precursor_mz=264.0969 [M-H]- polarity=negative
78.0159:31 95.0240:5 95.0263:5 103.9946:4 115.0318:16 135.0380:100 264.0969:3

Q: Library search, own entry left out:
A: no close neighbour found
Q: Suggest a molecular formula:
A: C10H14F3N3O2
Q: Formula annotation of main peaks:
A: 135.0380 C4H5F2N2O-, 115.0318 C4H4FN2O-, 103.9946 C3F2NO-, 78.0159 C2H2F2N-
Q: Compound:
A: 1-[(3,5-dimethyl-1,2-oxazol-4-yl)methyl]-1-methyl-3-(2,2,2-trifluoroethyl)urea
Q: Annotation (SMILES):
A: Cc1noc(C)c1CN(C)C(=O)NCC(F)(F)F
Q: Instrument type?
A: Bruker timsTOF Pro 2
Q: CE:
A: 20/40/60 eV combined
Q: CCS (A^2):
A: 154.3
